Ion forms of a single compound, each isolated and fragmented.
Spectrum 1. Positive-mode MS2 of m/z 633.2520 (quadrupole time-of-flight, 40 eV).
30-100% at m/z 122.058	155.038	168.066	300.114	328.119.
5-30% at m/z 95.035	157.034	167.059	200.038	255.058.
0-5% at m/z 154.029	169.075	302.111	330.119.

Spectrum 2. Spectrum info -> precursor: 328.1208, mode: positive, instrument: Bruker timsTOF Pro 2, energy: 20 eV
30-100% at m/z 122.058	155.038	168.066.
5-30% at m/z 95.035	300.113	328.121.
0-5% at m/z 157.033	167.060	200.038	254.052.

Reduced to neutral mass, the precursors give 305.1314 from 633.2520 as [2M+Na]+; 305.1316 from 328.1208 as [M+Na]+.
formula: C14H19N5OS
fragments: from the [2M+Na]+ precursor, 154.029 C5H9NNaOS+; 122.058 C5H9NNaO+
smiles: Cc1ccc(-n2nnnc2SC(C)C(=O)N(C)C)c(C)c1
